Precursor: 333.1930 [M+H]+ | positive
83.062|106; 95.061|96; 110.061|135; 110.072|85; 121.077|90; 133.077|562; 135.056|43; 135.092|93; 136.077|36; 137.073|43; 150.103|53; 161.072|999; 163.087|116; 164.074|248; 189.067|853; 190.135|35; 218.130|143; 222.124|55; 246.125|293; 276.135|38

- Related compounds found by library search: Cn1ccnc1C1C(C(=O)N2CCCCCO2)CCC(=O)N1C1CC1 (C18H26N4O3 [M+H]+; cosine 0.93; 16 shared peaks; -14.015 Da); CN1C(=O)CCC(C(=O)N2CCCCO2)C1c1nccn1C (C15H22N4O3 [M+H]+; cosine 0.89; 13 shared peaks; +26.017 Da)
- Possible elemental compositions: C17H24N4O3 (+2.7 ppm), C13H28F3N2O2P (+5.0 ppm), C12H24F4N4O2 (+6.6 ppm), C16H28O7 (+6.7 ppm), C12H22F2N8O (-8.2 ppm); 24 CHNOPSFCl formulas within 10 ppm
- State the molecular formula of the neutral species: C17H24N4O3
- The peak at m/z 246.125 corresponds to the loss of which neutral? C4H9NO
- Output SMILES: C1CCCN(C(=O)C2CCC(=O)N(C3CC3)C2c2nccn2C)O1
- Which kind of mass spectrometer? Bruker timsTOF Pro 2
- Collision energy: 40 eV
- CCS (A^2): 176.6
